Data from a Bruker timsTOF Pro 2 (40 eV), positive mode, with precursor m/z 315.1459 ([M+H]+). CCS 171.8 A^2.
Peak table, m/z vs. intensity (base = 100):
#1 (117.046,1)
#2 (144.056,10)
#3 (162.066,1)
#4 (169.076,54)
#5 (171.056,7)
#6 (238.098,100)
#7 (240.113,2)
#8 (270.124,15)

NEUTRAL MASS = 314.1379
PRECURSOR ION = C16H19N4O3+
FORMULA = C16H18N4O3
SMILES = c1(Oc2ccnc(N3CC(OC)CC3C(N)=O)n2)ccccc1
